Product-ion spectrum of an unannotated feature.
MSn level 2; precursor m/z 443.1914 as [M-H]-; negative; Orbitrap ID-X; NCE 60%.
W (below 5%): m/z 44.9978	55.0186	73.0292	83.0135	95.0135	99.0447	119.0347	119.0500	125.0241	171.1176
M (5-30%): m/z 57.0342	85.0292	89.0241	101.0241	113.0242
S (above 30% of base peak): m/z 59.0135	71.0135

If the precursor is [M-H]-, then M = 443.1914 + 1.0073 = 444.1987 Da.
5 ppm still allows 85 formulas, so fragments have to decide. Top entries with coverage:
C20H27F3N4O4 +0.5 ppm, 100%
C18H24N10O4 +1.1 ppm, 100%
C22H33FO6S +1.1 ppm, 100%
C21H32O10 -2.0 ppm, 100%
Tie-break: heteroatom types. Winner C21H32O10 (-2.0 ppm, RDBE 6); runner-up C18H24N10O4 needs more element kinds.
Fragment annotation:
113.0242 C5H5O3-, loss of C16H26O7; hexuronic-acid or hexose ring fragment
101.0241 C4H5O3-, loss of C17H26O7
89.0241 C3H5O3-, loss of C18H26O7
85.0292 C4H5O2-, loss of C17H26O8
71.0135 C3H3O2-, loss of C18H28O8
59.0135 C2H3O2-, loss of C19H28O8; acetate or sugar cross-ring ion
57.0342 C3H5O-, loss of C18H26O9
Compound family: Prenol lipids / Sesquiterpenoids
Compound: CC(C=CC1(O)C2(C)COC1(C)CC(OC1OC(CO)C(O)C(O)C1O)C2)=CC(=O)O; Formula: C21H32O10
